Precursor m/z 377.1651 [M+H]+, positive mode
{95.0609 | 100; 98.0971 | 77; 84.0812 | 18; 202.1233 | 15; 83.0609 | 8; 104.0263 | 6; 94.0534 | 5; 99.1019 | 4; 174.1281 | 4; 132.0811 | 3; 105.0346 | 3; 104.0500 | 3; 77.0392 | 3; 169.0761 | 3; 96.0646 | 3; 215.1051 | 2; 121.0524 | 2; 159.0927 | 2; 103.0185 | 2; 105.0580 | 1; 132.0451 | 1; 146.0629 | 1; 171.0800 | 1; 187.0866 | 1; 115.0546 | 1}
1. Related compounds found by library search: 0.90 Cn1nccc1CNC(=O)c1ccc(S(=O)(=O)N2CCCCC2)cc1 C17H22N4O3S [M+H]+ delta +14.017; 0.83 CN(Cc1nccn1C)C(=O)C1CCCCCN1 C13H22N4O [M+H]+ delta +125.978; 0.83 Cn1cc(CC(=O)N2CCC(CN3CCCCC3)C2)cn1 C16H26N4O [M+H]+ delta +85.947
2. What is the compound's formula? C18H24N4O3S
3. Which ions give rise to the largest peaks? 98.0971 C6H12N+; 95.0609 C5H7N2+; 84.0812 C5H10N+
4. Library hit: N-[(3-methyl-1H-pyrazol-4-yl)methyl]-4-[(4-methylpiperidin-1-yl)sulfonyl]benzamide
5. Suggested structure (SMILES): Cc1n[nH]cc1CNC(=O)c1ccc(S(=O)(=O)N2CCC(C)CC2)cc1
6. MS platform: Bruker timsTOF Pro 2
7. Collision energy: 60 eV
8. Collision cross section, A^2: 205.8
